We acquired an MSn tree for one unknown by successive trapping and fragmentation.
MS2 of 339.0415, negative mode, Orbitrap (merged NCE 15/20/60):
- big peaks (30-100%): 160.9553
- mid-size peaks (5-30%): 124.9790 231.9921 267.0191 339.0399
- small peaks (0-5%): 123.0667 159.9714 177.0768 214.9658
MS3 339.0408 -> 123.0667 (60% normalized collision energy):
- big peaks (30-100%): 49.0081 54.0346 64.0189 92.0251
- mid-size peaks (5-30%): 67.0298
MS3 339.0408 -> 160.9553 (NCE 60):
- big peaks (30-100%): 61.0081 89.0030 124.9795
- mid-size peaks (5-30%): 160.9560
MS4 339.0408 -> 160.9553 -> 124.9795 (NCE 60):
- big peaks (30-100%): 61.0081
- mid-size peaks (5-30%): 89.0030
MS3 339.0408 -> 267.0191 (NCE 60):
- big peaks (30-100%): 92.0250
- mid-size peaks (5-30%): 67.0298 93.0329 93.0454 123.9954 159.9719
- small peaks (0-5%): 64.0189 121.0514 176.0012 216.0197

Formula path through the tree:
C14H13Cl2N4O2- -(C9H6Cl2O2)-> C5H7N4-
C14H13Cl2N4O2- -(C3H4O2)-> C11H9Cl2N4-
1. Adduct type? [M-H]-
2. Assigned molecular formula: C14H14Cl2N4O2
3. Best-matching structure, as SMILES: CC(Oc1cc(Cl)ccc1Cl)C(=O)NN=Cc1ccnn1C
